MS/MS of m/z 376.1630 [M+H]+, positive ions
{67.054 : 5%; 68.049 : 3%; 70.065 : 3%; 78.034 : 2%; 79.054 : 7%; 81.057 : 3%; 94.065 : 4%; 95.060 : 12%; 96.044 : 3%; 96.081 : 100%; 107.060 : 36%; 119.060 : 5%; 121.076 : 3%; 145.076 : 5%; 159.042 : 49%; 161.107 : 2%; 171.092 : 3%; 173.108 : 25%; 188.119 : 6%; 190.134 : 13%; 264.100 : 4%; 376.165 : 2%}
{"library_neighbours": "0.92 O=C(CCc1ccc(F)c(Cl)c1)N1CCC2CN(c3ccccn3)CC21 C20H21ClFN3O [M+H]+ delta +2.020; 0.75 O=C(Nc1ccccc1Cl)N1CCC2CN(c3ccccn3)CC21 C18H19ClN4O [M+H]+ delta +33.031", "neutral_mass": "375.1558", "candidate_formulas": "C20H20F3N3O (-0.3 ppm), C14H22FN5O6 (+0.8 ppm), C13H29NO9S (-1.5 ppm), C17H21F4N3O2 (-3.4 ppm), C15H23F2N5O2S (+4.5 ppm); 39 CHNOPSFCl formulas within 5 ppm", "formula": "C20H20F3N3O", "fragments": "190.134 C11H16N3+, 188.119 C11H14N3+, 173.108 C11H13N2+, 159.042 C8H6F3+, 107.060 C6H7N2+, 96.081 C6H10N+, 95.060 C5H7N2+, 79.054 C6H7+", "smiles": "O=C(Cc1cccc(C(F)(F)F)c1)N1CCC2CN(c3ccccn3)CC21", "instrument": "Orbitrap ID-X", "collision_energy": "60% (normalized)"}
